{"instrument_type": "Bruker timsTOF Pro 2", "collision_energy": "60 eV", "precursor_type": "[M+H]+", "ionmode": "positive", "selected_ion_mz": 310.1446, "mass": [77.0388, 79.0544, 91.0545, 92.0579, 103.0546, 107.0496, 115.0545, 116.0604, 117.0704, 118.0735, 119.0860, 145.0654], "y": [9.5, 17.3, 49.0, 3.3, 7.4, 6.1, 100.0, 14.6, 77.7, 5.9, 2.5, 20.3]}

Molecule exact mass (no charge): 309.1365
Which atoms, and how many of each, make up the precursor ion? C19H20NO3+
Fragment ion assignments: 145.0654 C10H9O+, 117.0704 C9H9+, 115.0545 C9H7+, 91.0545 C7H7+, 79.0544 C6H7+
Can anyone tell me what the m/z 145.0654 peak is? C10H9O+
Which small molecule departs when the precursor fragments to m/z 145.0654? C9H11NO2
Structurally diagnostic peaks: 91.0545 = benzyl/tropylium; 77.0388 = phenyl
Determine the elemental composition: C19H19NO3
IHD? 11
Which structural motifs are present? carboxylic acid, amide, benzene ring
SMILES: O=C(O)CC(NC(=O)c1cccc2c1CCC2)c1ccccc1
